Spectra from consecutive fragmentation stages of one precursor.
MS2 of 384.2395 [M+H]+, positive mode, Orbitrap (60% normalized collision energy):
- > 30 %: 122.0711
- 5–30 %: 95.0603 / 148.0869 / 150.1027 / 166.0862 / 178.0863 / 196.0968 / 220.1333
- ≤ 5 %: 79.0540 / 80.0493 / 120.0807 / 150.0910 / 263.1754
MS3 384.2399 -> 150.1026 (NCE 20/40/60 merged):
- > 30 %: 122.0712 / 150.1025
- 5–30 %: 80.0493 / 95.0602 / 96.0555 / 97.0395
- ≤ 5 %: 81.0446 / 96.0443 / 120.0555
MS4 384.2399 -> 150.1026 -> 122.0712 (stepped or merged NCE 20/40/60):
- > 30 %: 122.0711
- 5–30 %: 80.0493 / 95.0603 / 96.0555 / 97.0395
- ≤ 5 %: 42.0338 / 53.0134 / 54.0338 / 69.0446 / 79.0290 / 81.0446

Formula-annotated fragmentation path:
C21H30N5O2+ -(C13H18N2O2)-> C8H12N3+ -(C2H4)-> C6H8N3+
1. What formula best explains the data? C21H29N5O2
2. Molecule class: Organoheterocyclic compounds > Diazinanes > Piperazines
3. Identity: Tandospirone
4. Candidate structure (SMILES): O=C1C2C3CCC(C3)C2C(=O)N1CCCCN1CCN(c2ncccn2)CC1
